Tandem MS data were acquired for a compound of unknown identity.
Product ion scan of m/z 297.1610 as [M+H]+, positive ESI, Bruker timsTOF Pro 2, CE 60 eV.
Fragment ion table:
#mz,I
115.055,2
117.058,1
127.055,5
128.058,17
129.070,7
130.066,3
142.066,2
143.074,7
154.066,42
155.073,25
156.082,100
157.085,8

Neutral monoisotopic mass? 296.1525. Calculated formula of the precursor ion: C18H21N2O2+. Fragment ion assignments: 156.082 C11H10N+, 155.073 C11H9N+, 154.066 C11H8N+, 143.074 C10H9N+, 127.055 C10H7+. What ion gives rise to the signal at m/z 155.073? C11H9N+. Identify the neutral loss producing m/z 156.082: C7H11NO2. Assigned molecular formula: C18H20N2O2. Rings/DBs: 10. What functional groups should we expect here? amide; alcohol; benzene ring; pyridine. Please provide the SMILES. O=C(CCc1ccnc2ccccc12)N1CC(O)(C2CC2)C1. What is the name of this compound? 1-(3-cyclopropyl-3-hydroxyazetidin-1-yl)-3-(quinolin-4-yl)propan-1-one.
